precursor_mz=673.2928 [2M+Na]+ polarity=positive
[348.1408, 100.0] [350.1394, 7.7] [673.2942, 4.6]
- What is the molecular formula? C17H24FNO2S
- Instrument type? Bruker timsTOF Pro 2
- CE: 20 eV
- CCS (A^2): 257.1
